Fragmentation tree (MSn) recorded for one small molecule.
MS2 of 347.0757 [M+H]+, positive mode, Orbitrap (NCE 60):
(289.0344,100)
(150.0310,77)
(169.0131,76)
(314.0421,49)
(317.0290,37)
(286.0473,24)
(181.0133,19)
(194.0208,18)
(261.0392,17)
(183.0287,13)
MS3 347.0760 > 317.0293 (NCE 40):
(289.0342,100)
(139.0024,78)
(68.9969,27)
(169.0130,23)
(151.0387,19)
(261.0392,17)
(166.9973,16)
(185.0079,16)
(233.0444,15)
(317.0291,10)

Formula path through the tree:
C17H15O8+ -(C2H6)-> C15H9O8+
FORMULA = C17H14O8
CLASS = Flavonoids
SMILES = COc1c(O)ccc(O)c1-c1cc(=O)c2c(O)cc(O)c(OC)c2o1
NAME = Ganhuangenin
